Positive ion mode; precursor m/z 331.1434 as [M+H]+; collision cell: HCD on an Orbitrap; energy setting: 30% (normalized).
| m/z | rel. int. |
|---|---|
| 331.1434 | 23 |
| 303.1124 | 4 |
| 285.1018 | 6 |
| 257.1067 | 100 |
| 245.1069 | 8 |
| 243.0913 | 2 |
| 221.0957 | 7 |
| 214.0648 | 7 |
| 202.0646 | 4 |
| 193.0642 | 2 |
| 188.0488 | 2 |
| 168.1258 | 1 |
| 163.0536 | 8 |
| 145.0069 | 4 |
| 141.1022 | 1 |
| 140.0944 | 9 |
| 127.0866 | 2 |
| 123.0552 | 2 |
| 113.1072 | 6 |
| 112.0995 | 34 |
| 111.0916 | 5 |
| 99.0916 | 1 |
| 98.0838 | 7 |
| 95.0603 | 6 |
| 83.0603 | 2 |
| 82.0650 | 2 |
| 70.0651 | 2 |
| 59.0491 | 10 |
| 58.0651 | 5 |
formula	C13H22N4O4S
smiles	CCOCC(=O)N1CCCN(S(=O)(=O)c2cnn(C)c2)CC1
